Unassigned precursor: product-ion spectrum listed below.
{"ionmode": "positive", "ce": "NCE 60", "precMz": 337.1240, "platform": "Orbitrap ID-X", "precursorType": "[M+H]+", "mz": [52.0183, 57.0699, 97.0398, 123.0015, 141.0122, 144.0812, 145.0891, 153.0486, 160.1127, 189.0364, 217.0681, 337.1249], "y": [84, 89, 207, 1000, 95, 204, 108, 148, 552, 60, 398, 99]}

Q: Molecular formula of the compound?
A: C17H16N6S
Q: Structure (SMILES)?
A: CC(C)(C)c1ccc(-c2nnc3sc(-c4cnccn4)nn23)cc1
